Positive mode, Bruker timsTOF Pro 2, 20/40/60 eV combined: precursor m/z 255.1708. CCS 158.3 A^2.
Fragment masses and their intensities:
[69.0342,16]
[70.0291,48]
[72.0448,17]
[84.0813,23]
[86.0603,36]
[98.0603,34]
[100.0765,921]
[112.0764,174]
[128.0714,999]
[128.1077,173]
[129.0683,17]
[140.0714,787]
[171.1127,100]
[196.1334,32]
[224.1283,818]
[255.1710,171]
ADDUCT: [M+H]+
FORMULA: C13H22N2O3
SMILES: CNC(=O)CCCC(=O)N1CCOCC1C1CC1
